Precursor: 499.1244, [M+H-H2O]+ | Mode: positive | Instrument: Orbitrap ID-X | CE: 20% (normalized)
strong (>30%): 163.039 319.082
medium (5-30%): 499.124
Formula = C25H24O12
Rdbe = 14
Np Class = Shikimates and Phenylpropanoids; Phenylpropanoids (C6-C3); Cinnamic acids and derivatives
Name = Dicaffeoylquinic acid
Smiles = O=C(C=Cc1ccc(O)c(O)c1)OC1CC(O)(C(=O)O)CC(OC(=O)C=Cc2ccc(O)c(O)c2)C1O
Reported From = Ipomoea batatas, Solidago canadensis, Pyrus communis and others
